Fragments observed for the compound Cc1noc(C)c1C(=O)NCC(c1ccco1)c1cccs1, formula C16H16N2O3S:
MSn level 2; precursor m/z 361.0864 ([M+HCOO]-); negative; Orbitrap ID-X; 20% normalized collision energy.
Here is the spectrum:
44.998 <100> 315.080 <63> [C16H15N2O3S-] 139.051 <59> [C6H7N2O2-] 163.022 <52> [C9H7OS-]
